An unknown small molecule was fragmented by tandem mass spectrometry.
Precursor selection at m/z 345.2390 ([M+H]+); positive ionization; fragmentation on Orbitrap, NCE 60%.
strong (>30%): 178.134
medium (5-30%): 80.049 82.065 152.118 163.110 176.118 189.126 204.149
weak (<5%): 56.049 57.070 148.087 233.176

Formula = C18H28N6O
Smiles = n1nc(C(C)(C)C)ccc1N1CCN(Cc2nc(C(C)C)no2)CC1
